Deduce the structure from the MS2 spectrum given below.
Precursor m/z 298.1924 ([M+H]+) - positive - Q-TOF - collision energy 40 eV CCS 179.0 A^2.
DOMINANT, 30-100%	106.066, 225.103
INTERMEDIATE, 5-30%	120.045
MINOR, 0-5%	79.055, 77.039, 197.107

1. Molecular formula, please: C18H23N3O
2. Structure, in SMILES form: CCN(CC)C(=O)c1ccc(NCc2cccnc2C)cc1
3. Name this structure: N,N-diethyl-4-{[(2-methylpyridin-3-yl)methyl]amino}benzamide
